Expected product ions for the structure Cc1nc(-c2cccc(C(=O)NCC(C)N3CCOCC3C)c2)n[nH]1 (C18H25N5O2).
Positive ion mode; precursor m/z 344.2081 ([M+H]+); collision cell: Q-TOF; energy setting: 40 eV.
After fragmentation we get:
strong (>30%): 186.067 [C10H8N3O+]
medium (5-30%): 158.072 [C9H8N3+] 243.125 [C13H15N4O+]
weak (<5%): 160.088 [C9H10N3+]
